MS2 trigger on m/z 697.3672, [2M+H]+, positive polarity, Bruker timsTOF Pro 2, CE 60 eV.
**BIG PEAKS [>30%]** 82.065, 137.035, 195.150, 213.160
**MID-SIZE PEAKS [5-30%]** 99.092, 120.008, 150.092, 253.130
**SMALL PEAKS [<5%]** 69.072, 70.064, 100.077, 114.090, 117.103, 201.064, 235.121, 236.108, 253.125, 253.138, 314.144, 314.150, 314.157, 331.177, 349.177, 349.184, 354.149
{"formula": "C17H24N4O4", "precursor_ion": "C34H49N8O8+", "fragments": "213.160 C11H21N2O2+, 195.150 C11H19N2O+, 137.035 C6H5N2O2+, 120.008 C6H2NO2+, 82.065 C5H8N+", "smiles": "NC(=O)c1cc(C(=O)N2CCC(NC(=O)C3CCCC3)C(O)C2)c[nH]1"}
